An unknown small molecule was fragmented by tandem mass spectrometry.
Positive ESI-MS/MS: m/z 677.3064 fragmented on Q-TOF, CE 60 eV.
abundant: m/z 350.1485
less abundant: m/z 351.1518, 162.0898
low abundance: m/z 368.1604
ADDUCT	[2M+Na]+
FORMULA	C18H21N3O3
SMILES	O=C(O)CCC1CCCCN1C(=O)c1cccc(-n2cccn2)c1
